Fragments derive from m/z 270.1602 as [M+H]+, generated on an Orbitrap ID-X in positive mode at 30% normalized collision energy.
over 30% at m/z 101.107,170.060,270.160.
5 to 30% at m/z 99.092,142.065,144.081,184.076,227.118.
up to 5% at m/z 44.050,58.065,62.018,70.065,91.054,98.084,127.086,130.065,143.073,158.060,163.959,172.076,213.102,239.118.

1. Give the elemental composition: C16H19N3O
2. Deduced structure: CN1CCN(C(=O)Cc2cccc3ncccc23)CC1
